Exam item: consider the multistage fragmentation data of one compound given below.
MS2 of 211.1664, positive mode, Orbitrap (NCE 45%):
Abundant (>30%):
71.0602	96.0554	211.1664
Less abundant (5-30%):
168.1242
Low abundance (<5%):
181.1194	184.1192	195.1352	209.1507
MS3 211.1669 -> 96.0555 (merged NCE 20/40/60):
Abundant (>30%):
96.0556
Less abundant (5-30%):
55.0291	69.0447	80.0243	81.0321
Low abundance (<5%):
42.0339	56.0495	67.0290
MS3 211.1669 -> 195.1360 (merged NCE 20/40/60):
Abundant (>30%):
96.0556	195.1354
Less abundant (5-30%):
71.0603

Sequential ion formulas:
C9H19N6+ -(CH4)-> C8H15N6+
{"adduct": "[M+H]+", "formula": "C9H18N6", "smiles": "CN(C)c1nc(N(C)C)nc(N(C)C)n1", "name": "altretamine"}
